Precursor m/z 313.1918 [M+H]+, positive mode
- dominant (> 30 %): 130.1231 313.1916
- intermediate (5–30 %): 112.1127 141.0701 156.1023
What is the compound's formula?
C19H24N2O2
Please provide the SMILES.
CC1(CO)CCN(C(=O)NCc2ccc3ccccc3c2)CC1
Instrument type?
Bruker timsTOF Pro 2
Collision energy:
20 eV
Collision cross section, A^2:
181.2
